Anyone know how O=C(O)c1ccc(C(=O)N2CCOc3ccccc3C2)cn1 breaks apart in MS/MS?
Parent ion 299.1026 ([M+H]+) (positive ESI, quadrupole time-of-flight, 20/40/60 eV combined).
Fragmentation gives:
77.039 113
79.055 91
91.055 230
105.070 501
107.050 228
133.065 925
148.076 46
176.071 670
253.097 999
271.109 159
281.092 433
299.103 500
CCS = 168.9
